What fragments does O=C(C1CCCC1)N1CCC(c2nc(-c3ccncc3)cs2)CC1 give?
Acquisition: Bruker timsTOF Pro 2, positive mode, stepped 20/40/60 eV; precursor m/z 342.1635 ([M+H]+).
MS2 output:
104.0505|4 (C7H6N+); 136.0226|6 (C7H6NS+); 163.0331|3 (C8H7N2S+); 189.0489|8 (C10H9N2S+); 203.0646|11 (C11H11N2S+); 229.0803|5 (C13H13N2S+); 244.0911|4 (C13H14N3S+); 246.1070|45 (C13H16N3S+); 342.1655|100 (C19H24N3OS+)
